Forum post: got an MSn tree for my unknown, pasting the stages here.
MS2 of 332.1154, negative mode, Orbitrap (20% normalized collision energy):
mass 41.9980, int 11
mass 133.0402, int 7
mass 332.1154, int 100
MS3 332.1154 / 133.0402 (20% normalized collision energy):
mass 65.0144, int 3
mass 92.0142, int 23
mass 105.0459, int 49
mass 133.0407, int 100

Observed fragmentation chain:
C18H14N5O2-, minus C11H9N3O gives C7H5N2O-
Fragmented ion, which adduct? [M-H]-. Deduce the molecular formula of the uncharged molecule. C18H15N5O2. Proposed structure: Cc1ccn(-c2cccc(NC(=O)c3cc(-c4ccoc4)n[nH]3)c2)n1.
